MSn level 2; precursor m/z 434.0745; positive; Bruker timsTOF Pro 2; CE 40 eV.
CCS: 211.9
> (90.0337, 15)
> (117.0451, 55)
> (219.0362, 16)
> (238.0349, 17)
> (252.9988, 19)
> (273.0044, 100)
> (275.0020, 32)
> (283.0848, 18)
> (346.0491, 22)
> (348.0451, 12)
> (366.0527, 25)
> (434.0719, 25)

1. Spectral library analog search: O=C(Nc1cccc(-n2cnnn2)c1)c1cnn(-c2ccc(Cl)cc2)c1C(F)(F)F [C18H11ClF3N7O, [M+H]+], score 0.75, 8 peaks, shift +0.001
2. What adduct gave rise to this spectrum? [M+H]+
3. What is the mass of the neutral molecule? 433.0666
4. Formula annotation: C18H11ClF3N7O
5. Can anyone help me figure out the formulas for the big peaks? 273.0044 C11H5ClF3N2O+; 252.9988 C11H4ClF2N2O+; 219.0362 C11H5F2N2O+; 90.0337 C6H4N+
6. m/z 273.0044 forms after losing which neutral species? C7H7N5
7. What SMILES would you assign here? O=C(Nc1ccc(-n2cnnn2)cc1)c1cnn(-c2ccc(Cl)cc2)c1C(F)(F)F
